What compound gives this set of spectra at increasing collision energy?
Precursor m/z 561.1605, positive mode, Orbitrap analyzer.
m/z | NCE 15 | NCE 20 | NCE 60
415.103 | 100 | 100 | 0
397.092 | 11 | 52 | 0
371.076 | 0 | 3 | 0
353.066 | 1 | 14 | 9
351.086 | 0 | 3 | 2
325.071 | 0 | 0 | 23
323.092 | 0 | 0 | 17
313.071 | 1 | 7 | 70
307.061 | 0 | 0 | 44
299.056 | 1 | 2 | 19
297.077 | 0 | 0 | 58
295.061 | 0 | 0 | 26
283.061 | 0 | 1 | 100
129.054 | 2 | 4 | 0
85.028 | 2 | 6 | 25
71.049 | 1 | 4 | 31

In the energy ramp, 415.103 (C21H19O9+) starts as the base peak and 283.061 (C16H11O5+) ends as it.
1. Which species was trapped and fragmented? [M+H]+
2. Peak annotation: 415.103 C21H19O9+, 397.092 C21H17O8+, 353.066 C19H13O7+, 325.071 C18H13O6+, 323.092 C19H15O5+, 313.071 C17H13O6+, 307.061 C18H11O5+, 299.056 C16H11O6+
3. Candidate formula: C27H28O13
4. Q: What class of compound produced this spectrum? Flavonoids / Flavonoid glycosides
5. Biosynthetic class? Shikimates and Phenylpropanoids; Flavonoids
6. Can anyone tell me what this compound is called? Apimaysin
7. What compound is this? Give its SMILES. CC1OC(c2c(O)cc3oc(-c4ccc(O)cc4)cc(=O)c3c2O)C(OC2OC(C)C(O)C(O)C2O)C(O)C1=O
